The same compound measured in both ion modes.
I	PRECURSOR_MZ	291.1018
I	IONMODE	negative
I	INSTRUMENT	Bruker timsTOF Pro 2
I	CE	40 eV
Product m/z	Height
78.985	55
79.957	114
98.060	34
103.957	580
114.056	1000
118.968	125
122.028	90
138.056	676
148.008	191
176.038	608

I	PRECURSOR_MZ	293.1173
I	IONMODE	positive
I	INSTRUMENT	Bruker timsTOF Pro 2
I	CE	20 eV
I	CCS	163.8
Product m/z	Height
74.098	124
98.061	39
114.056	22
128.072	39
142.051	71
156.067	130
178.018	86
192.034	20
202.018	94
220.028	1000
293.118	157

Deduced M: 292.1091 from 291.1018 as [M-H]-, 292.1100 from 293.1173 as [M+H]+.
Formula: C11H20N2O5S
Fragments: from the [M-H]- precursor, 176.038 C6H10NO3S-, 148.008 C4H6NO3S-, 138.056 C7H8NO2-, 114.056 C5H8NO2-, 103.957 C2O3S-
Smiles: CCN(CC)S(=O)(=O)CC(=O)N1CCC(C(=O)O)C1
